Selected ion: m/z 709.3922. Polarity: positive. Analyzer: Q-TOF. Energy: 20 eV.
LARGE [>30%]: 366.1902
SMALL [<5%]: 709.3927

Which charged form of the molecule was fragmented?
[2M+Na]+
What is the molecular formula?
C18H25N5O2
The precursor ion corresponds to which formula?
C36H50N10NaO4+
